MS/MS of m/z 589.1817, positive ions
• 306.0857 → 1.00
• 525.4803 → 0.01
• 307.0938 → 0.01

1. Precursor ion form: [2M+Na]+
2. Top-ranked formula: C15H13N3O3
3. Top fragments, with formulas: 306.0857 C15H13N3NaO3+
4. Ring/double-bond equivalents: 11
5. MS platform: Bruker timsTOF Pro 2
6. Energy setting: 20 eV
7. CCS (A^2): 223.6
